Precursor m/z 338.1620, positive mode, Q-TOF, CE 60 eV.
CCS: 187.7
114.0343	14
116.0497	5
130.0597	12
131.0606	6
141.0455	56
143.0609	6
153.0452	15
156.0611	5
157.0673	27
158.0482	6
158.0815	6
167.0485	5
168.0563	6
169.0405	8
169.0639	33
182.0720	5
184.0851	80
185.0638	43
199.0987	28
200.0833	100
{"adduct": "[M+H]+", "candidate_formulas": "C12H25Cl2N7 (-0.4 ppm), C9H21FN9O2P (+2.2 ppm), C18H19N5O2 (+2.5 ppm), C17H23NO6 (+6.5 ppm); 37 CHNOPSFCl formulas within 10 ppm", "formula": "C18H19N5O2", "precursor_ion": "C18H20N5O2+", "smiles": "c1(C2CC(=O)N(CC)C2)nc(-c2cc(NC)nc3ccccc23)no1"}
